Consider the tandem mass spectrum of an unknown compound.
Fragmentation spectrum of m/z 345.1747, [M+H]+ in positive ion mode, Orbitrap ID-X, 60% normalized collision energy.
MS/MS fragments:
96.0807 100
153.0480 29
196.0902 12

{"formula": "C18H24N4OS", "smiles": "Cc1nnc(C2CCN(CC(=O)Nc3ccc(C)c(C)c3)CC2)s1"}
